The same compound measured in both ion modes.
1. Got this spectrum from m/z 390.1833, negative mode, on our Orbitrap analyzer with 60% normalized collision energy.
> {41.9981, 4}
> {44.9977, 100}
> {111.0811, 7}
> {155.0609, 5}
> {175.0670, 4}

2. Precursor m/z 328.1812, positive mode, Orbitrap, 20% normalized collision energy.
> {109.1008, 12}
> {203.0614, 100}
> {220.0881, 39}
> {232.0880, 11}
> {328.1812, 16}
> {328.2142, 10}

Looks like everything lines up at 345.1851 from 390.1833 as [M+HCOO]-, 345.1845 from 328.1812 as [M+H-H2O]+ neutral.
State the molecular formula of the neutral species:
C19H24FN3O2
Top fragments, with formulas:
from the [M+H-H2O]+ precursor, 232.0880 C12H11FN3O+; 220.0881 C11H11FN3O+; 203.0614 C11H8FN2O+; 109.1008 C8H13+
Assigned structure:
Cn1cc(-c2ccc(F)c(C(=O)NCC3(C)CCCCC3O)c2)cn1
